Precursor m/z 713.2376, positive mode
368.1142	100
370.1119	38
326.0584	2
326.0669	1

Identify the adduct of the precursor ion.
[2M+Na]+
What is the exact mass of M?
345.1244
Provide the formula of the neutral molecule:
C18H20ClN3O2
Formula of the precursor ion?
C36H40Cl2N6NaO4+
MS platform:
Bruker timsTOF Pro 2
Which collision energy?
40 eV
CCS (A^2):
271.4
